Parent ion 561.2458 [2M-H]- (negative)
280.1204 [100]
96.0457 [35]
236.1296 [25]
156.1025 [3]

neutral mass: 281.1263
formula: C14H19NO5
smiles: CC1CCC(CCC(=O)NCc2ccc(C(=O)O)o2)O1
instrument: Bruker timsTOF Pro 2
collision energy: 20/40/60 eV combined
ccs: 232.4
